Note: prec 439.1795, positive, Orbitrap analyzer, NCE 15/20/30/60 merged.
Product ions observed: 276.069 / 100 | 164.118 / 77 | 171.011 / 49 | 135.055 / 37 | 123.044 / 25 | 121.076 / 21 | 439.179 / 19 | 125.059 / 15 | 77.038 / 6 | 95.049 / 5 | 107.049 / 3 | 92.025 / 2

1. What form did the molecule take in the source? [M+H]+
2. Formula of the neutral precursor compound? C23H26N4O3S
3. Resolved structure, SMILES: c1cc(S(=O)(=O)Nc2ccc(CN3CCN(c4ccccn4)CC3)cc2)ccc1OC
